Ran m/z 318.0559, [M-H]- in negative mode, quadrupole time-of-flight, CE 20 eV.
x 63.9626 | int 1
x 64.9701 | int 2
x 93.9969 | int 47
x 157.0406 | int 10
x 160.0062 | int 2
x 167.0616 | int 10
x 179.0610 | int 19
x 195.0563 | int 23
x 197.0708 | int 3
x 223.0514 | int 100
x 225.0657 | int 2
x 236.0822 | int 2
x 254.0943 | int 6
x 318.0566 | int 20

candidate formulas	C14H13N3O4S (+1.6 ppm), C9H20Cl2N3O3P (+3.9 ppm), C10H9N9O2S (+10.0 ppm); 70 CHNOPSFCl formulas within 10 ppm
formula	C14H13N3O4S
fragments	223.0514 C13H7N2O2-; 195.0563 C12H7N2O-; 179.0610 C12H7N2-; 157.0406 C9H5N2O-; 93.9969 CH4NO2S-
smiles	CNS(=O)(=O)c1cc(C(=O)Nc2cccc3[nH]ccc23)co1
